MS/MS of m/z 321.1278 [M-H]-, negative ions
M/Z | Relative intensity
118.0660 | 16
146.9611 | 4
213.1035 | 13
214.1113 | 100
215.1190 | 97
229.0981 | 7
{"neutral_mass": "322.1351", "formula": "C16H22N2O3S", "precursor_ion": "C16H21N2O3S-", "fragments": "215.1190 C13H15N2O-; 214.1113 C13H14N2O-; 213.1035 C13H13N2O-; 118.0660 C8H8N-", "smiles": "CC(C)S(=O)(=O)Nc1ccc2c(c1)CN(C(=O)C1CC1)CC2", "instrument": "Orbitrap ID-X", "collision_energy": "60% (normalized)"}
